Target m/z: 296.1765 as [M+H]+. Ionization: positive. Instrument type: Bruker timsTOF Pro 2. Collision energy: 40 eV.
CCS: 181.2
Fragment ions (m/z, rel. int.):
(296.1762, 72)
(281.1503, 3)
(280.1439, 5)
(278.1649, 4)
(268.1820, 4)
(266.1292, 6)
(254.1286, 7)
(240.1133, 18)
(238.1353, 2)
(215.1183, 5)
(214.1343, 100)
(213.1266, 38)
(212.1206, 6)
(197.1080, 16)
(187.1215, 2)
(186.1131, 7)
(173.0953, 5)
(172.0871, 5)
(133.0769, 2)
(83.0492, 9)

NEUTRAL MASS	295.1685
FRAGMENTS	254.1286 C15H16N3O+, 240.1133 C14H14N3O+, 214.1343 C13H16N3+, 197.1080 C13H13N2+, 83.0492 C5H7O+
FORMULA	C18H21N3O
RDBE	10
GROUPS	amide, benzene ring, imidazole
SMILES	c1ccc(NC(=O)C2CC2C)cc1-c1cn2c(n1)CCCC2
